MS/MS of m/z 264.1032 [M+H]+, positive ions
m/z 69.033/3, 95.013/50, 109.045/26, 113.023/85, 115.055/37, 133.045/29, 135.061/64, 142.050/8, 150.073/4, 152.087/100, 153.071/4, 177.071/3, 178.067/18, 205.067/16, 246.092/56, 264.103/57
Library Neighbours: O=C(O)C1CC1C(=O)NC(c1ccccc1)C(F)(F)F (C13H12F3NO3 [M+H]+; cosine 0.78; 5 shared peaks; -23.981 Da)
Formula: C14H14FNO3
Precursor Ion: C14H15FNO3+
Fragments: 246.092 C14H13FNO2+; 152.087 C9H11FN+; 135.061 C9H8F+; 133.045 C9H6F+; 115.055 C9H7+; 113.023 C5H5O3+; 109.045 C7H6F+; 95.013 C5H3O2+
Diagnostic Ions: 109.045 = fluorobenzyl
Smiles: O=C(O)C1(C(=O)NC2CC2c2cccc(F)c2)CC1
Instrument: Bruker timsTOF Pro 2
Collision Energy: 20/40/60 eV combined
Ccs: 157.7
